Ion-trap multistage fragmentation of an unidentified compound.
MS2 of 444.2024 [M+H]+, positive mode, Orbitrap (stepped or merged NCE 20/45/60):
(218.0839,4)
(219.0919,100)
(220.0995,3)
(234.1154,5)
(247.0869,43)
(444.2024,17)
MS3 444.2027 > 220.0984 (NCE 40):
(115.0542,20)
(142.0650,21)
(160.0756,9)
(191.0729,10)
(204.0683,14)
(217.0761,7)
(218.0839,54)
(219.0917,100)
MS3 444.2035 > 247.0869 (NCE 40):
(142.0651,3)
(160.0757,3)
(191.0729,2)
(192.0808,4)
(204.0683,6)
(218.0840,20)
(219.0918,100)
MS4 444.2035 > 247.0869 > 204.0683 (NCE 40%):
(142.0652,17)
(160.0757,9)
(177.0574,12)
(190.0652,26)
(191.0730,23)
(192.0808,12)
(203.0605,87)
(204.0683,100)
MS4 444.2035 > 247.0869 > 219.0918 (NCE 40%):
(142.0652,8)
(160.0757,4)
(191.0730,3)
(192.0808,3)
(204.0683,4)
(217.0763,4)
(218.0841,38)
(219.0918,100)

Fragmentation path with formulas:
C25H26N5O3+ -(C9H15N3O2)-> C16H11N2O+ -(C2H3O)-> C14H8N2+
C25H26N5O3+ -(C9H15N3O2)-> C16H11N2O+ -(CO)-> C15H11N2+
FORMULA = C25H25N5O3
SMILES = Cc1ccc2nc(-c3cccnc3)cc(C(=O)N3CCCC3CC3(C)NC(=O)NC3=O)c2c1
